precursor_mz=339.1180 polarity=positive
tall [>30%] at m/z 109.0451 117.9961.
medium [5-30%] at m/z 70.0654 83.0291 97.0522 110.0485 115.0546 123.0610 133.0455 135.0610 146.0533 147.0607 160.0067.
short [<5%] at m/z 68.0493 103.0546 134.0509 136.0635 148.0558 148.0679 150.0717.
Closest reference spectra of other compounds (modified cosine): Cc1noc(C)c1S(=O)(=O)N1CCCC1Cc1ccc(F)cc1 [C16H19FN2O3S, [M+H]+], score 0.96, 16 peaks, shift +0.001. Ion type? [M+H]+. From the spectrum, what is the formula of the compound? C16H19FN2O3S. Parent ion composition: C16H20FN2O3S+. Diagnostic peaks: 109.0451 = fluorobenzyl; 70.0654 = pyrrolinium (proline/pyrrolidine immonium). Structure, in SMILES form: C1(Cc2cccc(F)c2)CCCN1S(=O)(=O)c1c(C)noc1C. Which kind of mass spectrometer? Bruker timsTOF Pro 2. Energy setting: 60 eV. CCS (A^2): 164.1.
